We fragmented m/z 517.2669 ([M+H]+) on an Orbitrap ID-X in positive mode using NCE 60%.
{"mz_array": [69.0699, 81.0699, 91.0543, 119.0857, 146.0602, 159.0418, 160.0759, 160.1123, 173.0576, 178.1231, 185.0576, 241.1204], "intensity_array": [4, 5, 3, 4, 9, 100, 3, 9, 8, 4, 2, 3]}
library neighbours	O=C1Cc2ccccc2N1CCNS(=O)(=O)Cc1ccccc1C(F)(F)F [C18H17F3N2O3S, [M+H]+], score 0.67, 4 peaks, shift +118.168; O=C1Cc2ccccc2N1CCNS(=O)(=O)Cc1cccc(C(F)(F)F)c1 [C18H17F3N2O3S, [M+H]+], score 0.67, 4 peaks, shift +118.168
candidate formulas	C27H37F5N2S (-0.3 ppm), C29H35F3N2O3 (-0.7 ppm), C24H47ClFO4PS (-1.7 ppm), C24H44ClF3N2S2 (+1.9 ppm); 118 CHNOPSFCl formulas within 5 ppm
formula	C29H35F3N2O3
precursor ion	C29H36F3N2O3+
fragments	173.0576 C9H8F3+, 160.1123 C11H14N+, 159.0418 C8H6F3+
rdbe	12
smiles	CCc1cc(C(C)=NOCc2ccc(C3CCCCC3)c(C(F)(F)F)c2)ccc1CN1CC(C(=O)O)C1
name	Siponimod
